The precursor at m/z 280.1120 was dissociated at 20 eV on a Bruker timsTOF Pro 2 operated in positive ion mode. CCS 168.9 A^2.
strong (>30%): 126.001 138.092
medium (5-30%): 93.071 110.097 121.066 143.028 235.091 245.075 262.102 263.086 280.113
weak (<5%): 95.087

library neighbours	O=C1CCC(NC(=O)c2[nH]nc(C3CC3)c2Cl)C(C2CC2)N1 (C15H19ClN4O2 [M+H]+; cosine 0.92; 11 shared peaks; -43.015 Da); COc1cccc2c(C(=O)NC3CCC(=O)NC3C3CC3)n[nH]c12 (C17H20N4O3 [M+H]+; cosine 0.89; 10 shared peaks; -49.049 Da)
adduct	[M+H]+
neutral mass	279.1041
formula	C13H17N3O2S
fragments	263.086 C13H15N2O2S+; 235.091 C12H15N2OS+; 143.028 C5H7N2OS+; 138.092 C8H12NO+; 126.001 C5H4NOS+
neutral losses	H3N (ammonia) to 263.086; CH3NO (formamide (or NH3 + CO)) to 235.091
rdbe	7
groups	amide; lactam
smiles	Cc1cc(C(=O)NC2CCC(=O)NC2C2CC2)ns1
